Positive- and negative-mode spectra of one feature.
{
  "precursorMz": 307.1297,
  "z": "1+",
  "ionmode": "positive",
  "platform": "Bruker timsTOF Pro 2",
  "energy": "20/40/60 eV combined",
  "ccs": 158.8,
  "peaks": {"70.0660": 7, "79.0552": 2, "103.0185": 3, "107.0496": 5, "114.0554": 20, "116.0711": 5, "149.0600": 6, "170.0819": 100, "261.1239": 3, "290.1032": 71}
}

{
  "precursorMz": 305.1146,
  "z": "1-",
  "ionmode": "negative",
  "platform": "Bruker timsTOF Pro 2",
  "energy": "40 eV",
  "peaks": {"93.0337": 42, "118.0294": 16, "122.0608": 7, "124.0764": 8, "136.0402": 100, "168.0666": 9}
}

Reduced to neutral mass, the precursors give 306.1224 from 307.1297 as [M+H]+, 306.1219 from 305.1146 as [M-H]-.
Assigned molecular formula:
C15H18N2O5
Write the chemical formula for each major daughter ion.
from the [M+H]+ precursor, 290.1032 C15H16NO5+; 170.0819 C8H12NO3+; 149.0600 C9H9O2+; 114.0554 C5H8NO2+; 70.0660 C4H8N+
Structural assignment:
NC(=O)c1ccc(OCCC(=O)N2CCCC2C(=O)O)cc1
Name:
(2R)-1-[3-(4-carbamoylphenoxy)propanoyl]pyrrolidine-2-carboxylic acid
